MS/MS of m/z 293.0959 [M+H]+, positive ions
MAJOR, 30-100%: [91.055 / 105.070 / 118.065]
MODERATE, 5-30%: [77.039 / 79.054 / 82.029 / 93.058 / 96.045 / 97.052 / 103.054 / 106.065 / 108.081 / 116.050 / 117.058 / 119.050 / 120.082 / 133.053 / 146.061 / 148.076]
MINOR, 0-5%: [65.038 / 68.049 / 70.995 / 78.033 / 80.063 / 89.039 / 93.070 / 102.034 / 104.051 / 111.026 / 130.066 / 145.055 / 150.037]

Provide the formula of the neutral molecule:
C14H16N2O3S
What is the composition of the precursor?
C14H17N2O3S+
What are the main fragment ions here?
148.076 C9H10NO+, 146.061 C9H8NO+, 118.065 C8H8N+, 106.065 C7H8N+, 93.058 C6H7N+, 91.055 C7H7+, 82.029 C4H4NO+, 77.039 C6H5+
To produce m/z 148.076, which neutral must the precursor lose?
C5H7NO2S
Key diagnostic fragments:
77.039 = phenyl
Degrees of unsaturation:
8
Present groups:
amide, benzene ring
Proposed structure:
Cc1ccc(NC(=O)CS(=O)Cc2cc(C)on2)cc1
Instrument:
Bruker timsTOF Pro 2
CE:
60 eV
CCS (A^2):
164.1
